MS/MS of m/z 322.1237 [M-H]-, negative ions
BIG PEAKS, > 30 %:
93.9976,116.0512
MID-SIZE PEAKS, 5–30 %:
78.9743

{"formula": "C15H21N3O3S", "smiles": "O=S(C)(=O)NCCNC(=O)c1cc2ccccc2n1CCC", "instrument": "Bruker timsTOF Pro 2", "collision_energy": "40 eV", "ccs": "179.6"}
